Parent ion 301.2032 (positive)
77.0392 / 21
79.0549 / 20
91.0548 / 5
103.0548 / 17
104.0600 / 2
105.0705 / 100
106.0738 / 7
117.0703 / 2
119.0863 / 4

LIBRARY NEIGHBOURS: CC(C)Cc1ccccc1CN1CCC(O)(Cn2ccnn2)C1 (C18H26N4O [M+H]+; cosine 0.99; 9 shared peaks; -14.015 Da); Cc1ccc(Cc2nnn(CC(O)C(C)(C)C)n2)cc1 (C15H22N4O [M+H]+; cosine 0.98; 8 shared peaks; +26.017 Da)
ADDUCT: [M+H]+
NEUTRAL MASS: 300.1950
FORMULA: C17H24N4O
FRAGMENTS: 105.0705 C8H9+; 103.0548 C8H7+; 91.0548 C7H7+; 79.0549 C6H7+; 77.0392 C6H5+
SMILES: CC(C)Cc1ccccc1CN1CCOCC1c1nc[nH]n1
INSTRUMENT: Bruker timsTOF Pro 2
COLLISION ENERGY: 60 eV
CCS: 171.6
